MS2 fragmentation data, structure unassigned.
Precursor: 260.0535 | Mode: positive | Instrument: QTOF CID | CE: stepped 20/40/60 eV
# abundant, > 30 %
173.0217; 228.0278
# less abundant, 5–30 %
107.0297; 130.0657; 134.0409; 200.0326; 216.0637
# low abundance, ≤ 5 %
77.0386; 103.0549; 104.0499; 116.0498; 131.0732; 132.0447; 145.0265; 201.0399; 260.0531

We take [M+H]+, so the intact neutral weighs 260.0535 - 1.0073 = 259.0462 Da.
Formula: C11H8F3NO3, +2.3 ppm, RDBE 7 (one of 26 candidates at 10 ppm).
With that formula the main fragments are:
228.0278 C10H5F3NO2+, loss of methanol (CH4O)
216.0637 C10H9F3NO+, loss of carbon dioxide (CO2)
201.0399 C9H6F3NO+, loss of C2H3O2
200.0326 C9H5F3NO+, loss of C2H4O2
132.0447 C8H6NO+, loss of C3H3F3O2
104.0499 C7H6N+, loss of C4H3F3O3
Correct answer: C(=O)(OC)c1cc2c(OC(F)(F)F)cccc2[nH]1 with formula C11H8F3NO3
